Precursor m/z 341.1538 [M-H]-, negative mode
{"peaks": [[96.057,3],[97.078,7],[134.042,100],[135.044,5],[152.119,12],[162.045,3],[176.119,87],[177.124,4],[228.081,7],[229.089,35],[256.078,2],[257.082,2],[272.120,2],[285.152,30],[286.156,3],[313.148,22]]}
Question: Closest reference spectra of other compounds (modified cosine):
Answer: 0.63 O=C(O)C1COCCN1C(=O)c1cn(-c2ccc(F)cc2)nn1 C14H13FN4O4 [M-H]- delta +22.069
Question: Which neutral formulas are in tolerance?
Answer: C17H19FN6O (+1.9 ppm), C9H20F6N6O (+2.3 ppm), C14H31O5PS (-5.6 ppm), C16H23FN2O5 (+5.8 ppm), C14H23FN6OS (-8.0 ppm); 55 CHNOPSFCl formulas within 10 ppm
Question: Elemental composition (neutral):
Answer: C17H19FN6O
Question: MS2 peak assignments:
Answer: 152.119 C8H14N3-
Question: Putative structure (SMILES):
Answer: Cc1cc(NC(=O)c2cn(-c3ccc(F)cc3)nn2)n(C(C)(C)C)n1
Question: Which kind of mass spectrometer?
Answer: Bruker timsTOF Pro 2
Question: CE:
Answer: 20 eV
Question: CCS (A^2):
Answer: 191.3
